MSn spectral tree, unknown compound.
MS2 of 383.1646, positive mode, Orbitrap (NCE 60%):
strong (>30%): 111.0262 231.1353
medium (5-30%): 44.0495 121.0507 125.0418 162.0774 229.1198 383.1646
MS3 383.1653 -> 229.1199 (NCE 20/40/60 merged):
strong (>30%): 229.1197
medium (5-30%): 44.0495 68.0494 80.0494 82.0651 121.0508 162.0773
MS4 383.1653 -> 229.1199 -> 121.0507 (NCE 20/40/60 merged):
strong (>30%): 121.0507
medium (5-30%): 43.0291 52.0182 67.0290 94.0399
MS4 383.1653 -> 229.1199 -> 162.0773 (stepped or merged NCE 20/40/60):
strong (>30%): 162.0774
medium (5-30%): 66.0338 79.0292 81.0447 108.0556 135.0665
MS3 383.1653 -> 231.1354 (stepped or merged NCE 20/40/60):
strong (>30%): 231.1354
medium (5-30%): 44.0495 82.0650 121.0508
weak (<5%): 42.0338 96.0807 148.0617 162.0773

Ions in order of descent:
C19H23N6OS+ -(C8H10OS)-> C11H13N6+ -(C6H8N2)-> C5H5N4+
C19H23N6OS+ -(C8H10OS)-> C11H13N6+ -(C4H5N)-> C7H8N5+
C19H23N6OS+ -(C8H8OS)-> C11H15N6+
In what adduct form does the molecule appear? [M+H]+. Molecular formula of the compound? C19H22N6OS. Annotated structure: C(Cc1sccc1C)C(=O)N1CC2CN(c3ccc4nncn4n3)CC2C1.
